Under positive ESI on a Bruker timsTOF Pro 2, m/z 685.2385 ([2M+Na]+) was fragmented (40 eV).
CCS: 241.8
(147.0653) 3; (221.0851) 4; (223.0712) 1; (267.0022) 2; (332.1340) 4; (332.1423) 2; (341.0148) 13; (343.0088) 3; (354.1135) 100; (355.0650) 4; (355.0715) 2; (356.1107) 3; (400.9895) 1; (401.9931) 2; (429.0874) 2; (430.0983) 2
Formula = C18H21NO3S
Precursor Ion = C36H42N2NaO6S2+
Fragments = 354.1135 C18H21NNaO3S+
Rdbe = 9
Name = N-methyl-N-[2-(naphthalen-1-yl)ethyl]-1,1-dioxo-1lambda6-thiolane-3-carboxamide
Smiles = CN(CCc1cccc2ccccc12)C(=O)C1CCS(=O)(=O)C1
